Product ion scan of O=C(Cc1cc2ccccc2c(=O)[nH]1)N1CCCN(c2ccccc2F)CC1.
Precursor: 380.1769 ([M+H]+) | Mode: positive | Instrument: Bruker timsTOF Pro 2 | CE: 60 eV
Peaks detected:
large [>30%]: 131.050,158.061
medium [5-30%]: 77.039,103.055 [C8H7+],124.056 [C7H7FN+],130.066,138.072 [C8H9FN+],152.088 [C9H11FN+]
small [<5%]: 115.055 [C9H7+],167.099 [C9H12FN2+],186.056 [C11H8NO2+]
CCS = 183.9
